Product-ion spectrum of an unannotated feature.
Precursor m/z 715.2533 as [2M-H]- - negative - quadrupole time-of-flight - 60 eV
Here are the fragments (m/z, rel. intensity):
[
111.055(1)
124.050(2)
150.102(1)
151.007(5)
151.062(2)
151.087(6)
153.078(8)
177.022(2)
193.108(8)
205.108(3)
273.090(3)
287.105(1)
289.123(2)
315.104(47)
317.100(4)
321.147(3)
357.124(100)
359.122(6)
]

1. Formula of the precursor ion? C34H37Cl2N12O2-
2. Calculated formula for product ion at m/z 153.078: C6H9N4O-
3. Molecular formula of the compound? C17H19ClN6O
4. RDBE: 11
5. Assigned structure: CN(Cc1cc(=O)[nH]c(N)n1)C1CCN(c2cc(Cl)ccc2C#N)C1
6. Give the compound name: 2-(3-{[(2-amino-6-oxo-1,6-dihydropyrimidin-4-yl)methyl](methyl)amino}pyrrolidin-1-yl)-4-chlorobenzonitrile
